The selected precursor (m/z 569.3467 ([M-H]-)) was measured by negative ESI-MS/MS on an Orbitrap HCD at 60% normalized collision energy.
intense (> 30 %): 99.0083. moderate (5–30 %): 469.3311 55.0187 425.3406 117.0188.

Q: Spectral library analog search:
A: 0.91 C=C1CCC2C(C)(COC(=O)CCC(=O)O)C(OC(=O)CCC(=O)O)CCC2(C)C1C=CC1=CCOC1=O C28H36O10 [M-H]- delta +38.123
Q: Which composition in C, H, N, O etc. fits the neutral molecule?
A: C34H50O7
Q: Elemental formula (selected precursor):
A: C34H49O7-
Q: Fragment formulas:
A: 469.3311 C30H45O4-, 99.0083 C4H3O3-, 55.0187 C3H3O-
Q: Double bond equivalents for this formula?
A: 10
Q: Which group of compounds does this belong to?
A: Lipids and lipid-like molecules > Prenol lipids > Triterpenoids
Q: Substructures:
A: carboxylic acid; ester; ketone
Q: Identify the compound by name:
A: carbenoxolone
Q: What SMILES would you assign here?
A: C(=O)(O)CCC(=O)OC1CCC2(C)C(CCC3(C)C2C(=O)C=C2C4CC(C)(C(=O)O)CCC4(C)CCC23C)C1(C)C
